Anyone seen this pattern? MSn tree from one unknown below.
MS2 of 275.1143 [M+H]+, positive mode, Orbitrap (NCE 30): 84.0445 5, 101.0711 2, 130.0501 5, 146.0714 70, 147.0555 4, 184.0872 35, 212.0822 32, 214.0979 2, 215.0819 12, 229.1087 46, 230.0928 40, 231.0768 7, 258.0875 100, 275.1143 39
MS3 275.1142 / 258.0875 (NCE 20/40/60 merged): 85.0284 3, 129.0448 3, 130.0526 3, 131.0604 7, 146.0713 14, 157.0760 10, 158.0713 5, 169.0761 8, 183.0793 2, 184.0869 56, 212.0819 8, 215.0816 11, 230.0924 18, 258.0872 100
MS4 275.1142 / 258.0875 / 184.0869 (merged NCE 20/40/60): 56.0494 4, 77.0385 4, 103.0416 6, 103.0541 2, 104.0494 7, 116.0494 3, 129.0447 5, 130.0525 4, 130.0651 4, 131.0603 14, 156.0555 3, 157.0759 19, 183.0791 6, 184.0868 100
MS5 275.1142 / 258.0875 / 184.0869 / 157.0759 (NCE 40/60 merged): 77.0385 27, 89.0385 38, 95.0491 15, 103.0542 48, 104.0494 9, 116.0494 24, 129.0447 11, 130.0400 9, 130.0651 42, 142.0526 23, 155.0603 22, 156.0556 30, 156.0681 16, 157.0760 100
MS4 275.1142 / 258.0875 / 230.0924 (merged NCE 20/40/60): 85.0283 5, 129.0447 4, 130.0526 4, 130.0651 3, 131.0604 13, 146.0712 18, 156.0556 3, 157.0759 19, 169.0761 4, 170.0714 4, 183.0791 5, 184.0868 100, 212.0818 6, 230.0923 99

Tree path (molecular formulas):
C13H15N4O3+, minus H3N gives C13H12N3O3+, minus C2H2O3 gives C11H10N3+, minus CHN gives C10H9N2+
C13H15N4O3+, minus H3N gives C13H12N3O3+, minus CO gives C12H12N3O2+
FORMULA	C13H14N4O3
SMILES	NC(=O)CCC(Nc1ncnc2ccccc12)C(=O)O
